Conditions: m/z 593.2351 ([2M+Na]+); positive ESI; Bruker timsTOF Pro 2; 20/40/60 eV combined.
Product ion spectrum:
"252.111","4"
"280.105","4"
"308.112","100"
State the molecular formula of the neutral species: C14H15N5O2
Q: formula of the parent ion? C28H30N10NaO4+
Canonical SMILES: NC(=O)Cn1cc(C(=O)NC2Cc3ccccc3C2)nn1
Compound: 1-(carbamoylmethyl)-N-(2,3-dihydro-1H-inden-2-yl)-1H-1,2,3-triazole-4-carboxamide
